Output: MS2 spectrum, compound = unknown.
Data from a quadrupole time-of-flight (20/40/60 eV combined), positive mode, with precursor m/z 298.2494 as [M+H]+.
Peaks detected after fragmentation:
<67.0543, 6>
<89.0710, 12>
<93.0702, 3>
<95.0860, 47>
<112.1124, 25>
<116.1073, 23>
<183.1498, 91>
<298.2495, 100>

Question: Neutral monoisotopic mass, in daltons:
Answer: 297.2416
Question: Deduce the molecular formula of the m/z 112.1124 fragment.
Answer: C7H14N+
Question: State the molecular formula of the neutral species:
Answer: C16H31N3O2
Question: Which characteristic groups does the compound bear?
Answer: amide; secondary amine; tertiary amine; morpholine
Question: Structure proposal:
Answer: CNCC(=O)NCC1(N2CCOC(C)(C)C2)CCCCC1
